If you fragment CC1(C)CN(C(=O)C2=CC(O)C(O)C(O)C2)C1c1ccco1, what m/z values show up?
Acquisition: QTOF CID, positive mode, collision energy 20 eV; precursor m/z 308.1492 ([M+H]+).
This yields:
123.0812 50 C8H11O+
126.0556 100 C6H8NO2+
135.0808 97 C9H11O+
139.0397 44 C7H7O3+
150.0555 23 C8H8NO2+
157.0500 50 C7H9O4+
168.0662 42 C8H10NO3+
186.0760 37 C8H12NO4+
Ion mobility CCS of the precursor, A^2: 171.8
